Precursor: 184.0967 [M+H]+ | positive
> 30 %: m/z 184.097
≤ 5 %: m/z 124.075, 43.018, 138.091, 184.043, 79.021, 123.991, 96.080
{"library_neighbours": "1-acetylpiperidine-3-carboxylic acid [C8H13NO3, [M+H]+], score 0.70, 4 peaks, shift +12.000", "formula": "C9H13NO3", "precursor_ion": "C9H14NO3+", "rdbe": "4", "smiles": "Cc1noc(C)c1C(C)(C)C(=O)O", "instrument": "Orbitrap ID-X", "collision_energy": "20% (normalized)"}
